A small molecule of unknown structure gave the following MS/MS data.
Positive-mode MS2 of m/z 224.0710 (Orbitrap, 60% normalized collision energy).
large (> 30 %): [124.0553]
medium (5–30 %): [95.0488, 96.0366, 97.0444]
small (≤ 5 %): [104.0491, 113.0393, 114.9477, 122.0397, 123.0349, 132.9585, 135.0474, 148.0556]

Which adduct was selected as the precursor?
[M+H]+
Neutral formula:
C11H10FNO3
SMILES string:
O=C(O)C1CC(=O)N(c2cccc(F)c2)C1
